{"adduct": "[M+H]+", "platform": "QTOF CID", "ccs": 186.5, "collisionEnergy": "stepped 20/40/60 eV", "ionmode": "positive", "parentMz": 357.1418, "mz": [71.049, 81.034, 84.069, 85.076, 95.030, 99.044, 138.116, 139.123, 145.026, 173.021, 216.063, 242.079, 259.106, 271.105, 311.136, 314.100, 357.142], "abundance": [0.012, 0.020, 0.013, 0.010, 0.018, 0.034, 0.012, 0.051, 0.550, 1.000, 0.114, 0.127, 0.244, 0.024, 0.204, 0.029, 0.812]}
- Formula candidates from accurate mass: C15H21F5N2S (-0.1 ppm), C17H19F3N2O3 (-0.7 ppm), C10H25ClN8S2 (+3.7 ppm), C12H20N8O3S (-9.5 ppm); 80 CHNOPSFCl formulas within 10 ppm
- Formula: C17H19F3N2O3
- Precursor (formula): C17H20F3N2O3+
- Assign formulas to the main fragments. 311.136 C16H18F3N2O+; 259.106 C12H14F3N2O+; 242.079 C12H11F3NO+; 173.021 C8H4F3O+; 145.026 C7H4F3+
- Structure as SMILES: O=C(O)C(C1CC1)N1CCN(C(=O)c2cccc(C(F)(F)F)c2)CC1
